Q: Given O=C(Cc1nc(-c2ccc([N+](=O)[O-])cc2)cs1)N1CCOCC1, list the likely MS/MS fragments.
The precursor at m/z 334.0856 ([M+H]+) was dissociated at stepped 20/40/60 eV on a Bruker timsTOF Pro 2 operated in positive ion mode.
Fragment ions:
M/Z | I
--- | ---
334.086 | 1.00
247.018 | 0.11
219.023 | 0.37
201.025 | 0.06
179.004 | 0.36
173.030 | 0.07
149.006 | 0.18
133.011 | 0.05
121.011 | 0.05
88.076 | 0.30
70.065 | 0.05
70.029 | 0.03
Ion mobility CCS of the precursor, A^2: 181.2
